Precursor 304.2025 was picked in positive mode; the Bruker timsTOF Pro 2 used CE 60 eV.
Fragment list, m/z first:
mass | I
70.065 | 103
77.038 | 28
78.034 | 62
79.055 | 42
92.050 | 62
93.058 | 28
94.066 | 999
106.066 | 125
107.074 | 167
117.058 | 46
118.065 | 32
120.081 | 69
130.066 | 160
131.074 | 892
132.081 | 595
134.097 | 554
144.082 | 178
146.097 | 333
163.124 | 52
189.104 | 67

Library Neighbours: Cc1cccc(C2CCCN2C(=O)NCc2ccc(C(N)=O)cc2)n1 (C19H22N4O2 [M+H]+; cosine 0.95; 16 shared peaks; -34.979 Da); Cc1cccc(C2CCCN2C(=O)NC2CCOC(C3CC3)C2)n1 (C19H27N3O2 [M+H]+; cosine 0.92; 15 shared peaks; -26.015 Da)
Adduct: [M+H]+
Neutral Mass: 303.1947
Formula: C17H25N3O2
Fragments: 132.081 C9H10N+; 131.074 C9H9N+; 94.066 C6H8N+
Diagnostic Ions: 70.065 = pyrrolinium (proline/pyrrolidine immonium)
Rdbe: 7
Smiles: C1CC(c2cccc(C)n2)N(C(=O)NCC2CCCOC2)C1
